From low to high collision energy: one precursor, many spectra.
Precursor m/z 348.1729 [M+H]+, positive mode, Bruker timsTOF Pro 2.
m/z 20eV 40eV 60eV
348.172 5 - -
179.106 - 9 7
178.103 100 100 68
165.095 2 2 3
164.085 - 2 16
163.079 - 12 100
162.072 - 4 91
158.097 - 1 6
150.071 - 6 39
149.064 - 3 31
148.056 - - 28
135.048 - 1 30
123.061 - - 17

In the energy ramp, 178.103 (C11H13FN+) starts as the base peak and 163.079 (C10H10FN+) ends as it.
1. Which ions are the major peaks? 178.103 C11H13FN+, 163.079 C10H10FN+, 162.072 C10H9FN+, 150.071 C9H9FN+, 149.064 C9H8FN+, 148.056 C9H7FN+, 135.048 C8H6FN+, 123.061 C8H8F+
2. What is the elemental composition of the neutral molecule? C18H22FN3O3
3. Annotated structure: COC1(c2nnc(CN3CCCc4ccc(F)c(C)c43)o2)CCOC1
